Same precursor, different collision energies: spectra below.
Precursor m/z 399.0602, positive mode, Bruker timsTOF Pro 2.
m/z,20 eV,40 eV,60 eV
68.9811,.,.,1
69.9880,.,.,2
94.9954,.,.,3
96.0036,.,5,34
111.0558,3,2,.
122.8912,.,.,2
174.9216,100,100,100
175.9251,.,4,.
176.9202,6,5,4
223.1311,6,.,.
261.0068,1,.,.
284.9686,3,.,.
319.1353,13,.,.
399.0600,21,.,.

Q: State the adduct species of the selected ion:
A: [M+H]+
Q: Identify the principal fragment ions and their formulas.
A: 319.1353 C14H19N6OS+, 174.9216 C5H4BrS+, 96.0036 C5H4S+
Q: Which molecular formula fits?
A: C14H19BrN6OS
Q: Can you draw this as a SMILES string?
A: n1nn(CCN)cc1C(=O)N1CCN(Cc2ccc(Br)s2)CC1
